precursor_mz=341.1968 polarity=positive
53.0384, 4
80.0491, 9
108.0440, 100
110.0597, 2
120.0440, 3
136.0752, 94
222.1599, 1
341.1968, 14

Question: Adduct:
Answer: [M+H]+
Question: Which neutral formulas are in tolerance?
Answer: C15H29FO7 (-0.6 ppm), C11H28N6O4S (+0.7 ppm), C19H24N4O2 (-1.2 ppm), C14H25ClN8 (+1.3 ppm); 19 CHNOPSFCl formulas within 5 ppm
Question: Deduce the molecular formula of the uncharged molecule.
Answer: C19H24N4O2
Question: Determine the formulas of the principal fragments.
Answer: 136.0752 C8H10NO+, 108.0440 C6H6NO+, 80.0491 C5H6N+
Question: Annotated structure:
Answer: CCOc1ccc(CN2CCN(C(=O)Cc3cccnc3)CC2)cn1
Question: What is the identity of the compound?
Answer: 1-{4-[(6-ETHOXYPYRIDIN-3-YL)METHYL]PIPERAZIN-1-YL}-2-(PYRIDIN-3-YL)ETHAN-1-ONE
Question: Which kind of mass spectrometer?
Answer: Orbitrap ID-X
Question: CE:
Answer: stepped or merged NCE 20/30/60
